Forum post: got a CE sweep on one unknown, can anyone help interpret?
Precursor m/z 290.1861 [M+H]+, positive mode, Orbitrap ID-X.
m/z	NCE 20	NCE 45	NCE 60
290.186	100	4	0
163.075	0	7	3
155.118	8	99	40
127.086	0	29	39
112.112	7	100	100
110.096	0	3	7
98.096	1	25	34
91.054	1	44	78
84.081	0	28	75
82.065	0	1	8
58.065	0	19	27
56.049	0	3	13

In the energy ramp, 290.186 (C16H24N3O2+) starts as the base peak and 112.112 (C7H14N+) ends as it.
Major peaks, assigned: 155.118 C8H15N2O+, 127.086 C6H11N2O+, 112.112 C7H14N+, 98.096 C6H12N+, 91.054 C7H7+, 84.081 C5H10N+, 58.065 C3H8N+, 56.049 C3H6N+. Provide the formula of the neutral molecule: C16H23N3O2. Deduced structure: CCN1CCCC1CNC(=O)C(=O)NCc1ccccc1.
